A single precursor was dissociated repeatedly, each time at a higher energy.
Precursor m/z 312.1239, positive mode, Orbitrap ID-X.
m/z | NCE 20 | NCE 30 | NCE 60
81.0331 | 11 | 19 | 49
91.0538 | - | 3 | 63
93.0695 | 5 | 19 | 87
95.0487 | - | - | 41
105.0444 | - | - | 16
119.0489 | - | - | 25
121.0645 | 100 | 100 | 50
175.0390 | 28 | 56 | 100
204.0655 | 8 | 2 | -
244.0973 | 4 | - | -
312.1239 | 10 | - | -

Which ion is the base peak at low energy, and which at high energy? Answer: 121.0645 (C8H9O+) and 175.0390 (C10H7O3+), respectively.
1. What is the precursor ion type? [M+H-H2O]+
2. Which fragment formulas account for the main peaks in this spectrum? 175.0390 C10H7O3+, 121.0645 C8H9O+, 119.0489 C8H7O+, 95.0487 C6H7O+, 93.0695 C7H9+, 91.0538 C7H7+, 81.0331 C5H5O+
3. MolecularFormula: C18H19NO5
4. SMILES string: COc1cccc2cc(C(=O)NCC(C)(O)Cc3ccco3)oc12
